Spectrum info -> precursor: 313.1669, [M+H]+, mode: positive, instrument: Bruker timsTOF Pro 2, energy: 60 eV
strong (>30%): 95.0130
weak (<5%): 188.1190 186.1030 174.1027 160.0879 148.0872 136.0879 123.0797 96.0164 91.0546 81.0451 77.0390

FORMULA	C17H20N4O2
FRAGMENTS	174.1027 C10H12N3+, 160.0879 C9H10N3+, 95.0130 C5H3O2+
GROUPS	amide; pyrrolidine; furan
NAME	3-cyclopropyl-5-[(3R,4R)-4-cyclopropyl-1-(furan-2-carbonyl)pyrrolidin-3-yl]-1H-1,2,4-triazole
SMILES	O=C(c1ccco1)N1CC(c2nc(C3CC3)n[nH]2)C(C2CC2)C1
